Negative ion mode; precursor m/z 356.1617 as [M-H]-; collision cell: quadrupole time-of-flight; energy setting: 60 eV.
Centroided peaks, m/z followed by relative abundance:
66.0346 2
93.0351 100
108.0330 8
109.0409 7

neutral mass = 357.1689
formula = C19H23N3O4
smiles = CC1(C)CN(C(=O)c2cc(C(N)=O)c[nH]2)CC(COc2ccccc2)O1
